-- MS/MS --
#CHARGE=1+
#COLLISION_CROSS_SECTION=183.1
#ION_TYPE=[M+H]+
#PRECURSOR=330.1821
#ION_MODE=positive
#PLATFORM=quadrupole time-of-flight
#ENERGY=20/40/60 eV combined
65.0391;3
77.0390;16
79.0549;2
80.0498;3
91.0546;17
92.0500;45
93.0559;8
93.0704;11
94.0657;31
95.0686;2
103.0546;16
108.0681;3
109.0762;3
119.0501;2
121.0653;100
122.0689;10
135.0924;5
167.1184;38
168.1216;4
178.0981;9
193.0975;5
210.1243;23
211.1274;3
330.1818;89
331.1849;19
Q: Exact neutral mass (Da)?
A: 329.1739
Q: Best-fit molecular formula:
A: C18H23N3O3
Q: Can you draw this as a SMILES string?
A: COCCN(Cc1cccnc1)C(=O)NC1CCCc2occc21
